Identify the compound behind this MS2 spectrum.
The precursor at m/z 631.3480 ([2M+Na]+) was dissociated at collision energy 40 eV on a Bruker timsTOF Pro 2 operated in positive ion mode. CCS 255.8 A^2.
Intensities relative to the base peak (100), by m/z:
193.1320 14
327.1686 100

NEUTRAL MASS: 304.1787
PRECURSOR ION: C34H48N4NaO6+
FRAGMENTS: 327.1686 C17H24N2NaO3+; 193.1320 C9H18N2NaO+
FORMULA: C17H24N2O3
RDBE: 7
GROUPS: amide, phenol, benzene ring
SMILES: Cc1ccc(O)c(C(=O)NC(CC(N)=O)C2CCCCC2)c1
